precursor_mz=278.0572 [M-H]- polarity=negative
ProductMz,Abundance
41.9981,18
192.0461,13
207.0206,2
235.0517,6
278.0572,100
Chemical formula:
C12H10FN3O4
Main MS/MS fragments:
235.0517 C11H8FN2O3-, 192.0461 C10H7FNO2-, 41.9981 CNO-
Which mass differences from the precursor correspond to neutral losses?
CHNO (isocyanic acid) to 235.0517
Compound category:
Organoheterocyclic compounds > Azolidines > Imidazolidines
Annotated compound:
Fidarestat
Compound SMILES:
NC(=O)C1CC2(NC(=O)NC2=O)c2cc(F)ccc2O1
MS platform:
Orbitrap ID-X
Which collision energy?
20% (normalized)
